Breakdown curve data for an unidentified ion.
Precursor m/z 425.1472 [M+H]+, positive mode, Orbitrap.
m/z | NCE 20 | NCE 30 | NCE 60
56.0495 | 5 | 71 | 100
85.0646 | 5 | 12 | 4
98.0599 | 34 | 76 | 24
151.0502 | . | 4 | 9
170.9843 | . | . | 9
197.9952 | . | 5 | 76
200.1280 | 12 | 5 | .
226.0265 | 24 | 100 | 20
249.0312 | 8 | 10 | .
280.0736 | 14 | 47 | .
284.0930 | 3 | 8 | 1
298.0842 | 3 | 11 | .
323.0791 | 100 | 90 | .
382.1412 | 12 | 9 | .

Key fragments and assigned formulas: 382.1412 C19H25ClNO5+; 323.0791 C15H16ClN2O4+; 298.0842 C14H17ClNO4+; 280.0736 C14H15ClNO3+; 226.0265 C10H9ClNO3+; 200.1280 C10H18NO3+; 197.9952 C8H5ClNO3+; 98.0599 C5H8NO+
Which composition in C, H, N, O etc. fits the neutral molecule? C20H25ClN2O6
Proposed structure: N1(C)C(=O)NC(c2cc(Cl)c(O)c(OCC)c2)C(C(=O)OCC2CCCO2)=C1C
